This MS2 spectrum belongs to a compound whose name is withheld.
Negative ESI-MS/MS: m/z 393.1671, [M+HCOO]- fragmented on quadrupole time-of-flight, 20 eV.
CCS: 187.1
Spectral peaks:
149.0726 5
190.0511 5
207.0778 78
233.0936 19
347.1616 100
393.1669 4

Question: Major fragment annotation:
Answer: 347.1616 C18H23N2O5-, 233.0936 C12H13N2O3-, 207.0778 C10H11N2O3-, 190.0511 C10H8NO3-, 149.0726 C8H9N2O-
Question: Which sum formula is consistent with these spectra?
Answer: C18H24N2O5
Question: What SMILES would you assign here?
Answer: CNC(=O)c1cccc(OCC(=O)NC2CC(O)C23CCOCC3)c1
